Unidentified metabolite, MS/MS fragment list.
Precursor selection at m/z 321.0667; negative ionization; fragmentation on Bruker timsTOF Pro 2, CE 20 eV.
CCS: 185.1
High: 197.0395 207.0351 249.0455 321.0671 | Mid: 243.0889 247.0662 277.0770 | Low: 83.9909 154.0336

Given [M-H]-, one obtains M = 321.0667 + 1.0073 = 322.0740 Da.
Mass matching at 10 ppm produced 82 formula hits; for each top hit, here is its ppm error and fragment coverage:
C13H14N4O4S +1.2 ppm, 100%
C12H16ClFN2O5 +2.5 ppm, 100%
C8H21Cl2N4O3P +3.6 ppm, 100%
C8H15ClN8O2S +3.9 ppm, 100%
Candidate C13H14N4O4S preferred (+1.2 ppm, RDBE 9); candidates such as C12H16ClFN2O5 achieve the same coverage only with more heteroatom kinds.
Here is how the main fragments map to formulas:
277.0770 C12H13N4O2S-, loss of carbon dioxide (CO2)
249.0455 C10H9N4O2S-, loss of C3H4O2
247.0662 C11H11N4OS-, loss of C2H2O3
207.0351 C8H7N4OS-, loss of C5H6O3
197.0395 C8H9N2O2S-, loss of C5H4N2O2
154.0336 C7H8NOS-, loss of C6H5N3O3
Bond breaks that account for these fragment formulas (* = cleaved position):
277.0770 *Cn1ccc(NC(=O)c2csc(C3CCCO3)n2)n1
207.0351 *Cn1ccc(NC(=O)c2csc(*)n2)n1
197.0395 *NC(=O)c1csc(C2CCCO2)n1
154.0336 *c1csc(C2CCCO2)n1
Output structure O=C(O)Cn1ccc(NC(=O)c2csc(C3CCCO3)n2)n1, formula C13H14N4O4S.
